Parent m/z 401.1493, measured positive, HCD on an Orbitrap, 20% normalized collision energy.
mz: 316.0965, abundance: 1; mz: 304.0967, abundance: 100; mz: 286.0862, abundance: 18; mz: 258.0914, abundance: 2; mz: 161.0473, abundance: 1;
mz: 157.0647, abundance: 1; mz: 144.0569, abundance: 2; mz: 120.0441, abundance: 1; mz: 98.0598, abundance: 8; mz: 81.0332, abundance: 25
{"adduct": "[M+H]+", "neutral_mass": "400.1423", "formula": "C24H20N2O4", "fragments": "304.0967 C19H14NO3+, 286.0862 C19H12NO2+, 98.0598 C5H8NO+, 81.0332 C5H5O+", "smiles": "c1cccc(C(=O)NCc2ccco2)c1NC(=O)COc1ccc2ccccc2c1"}
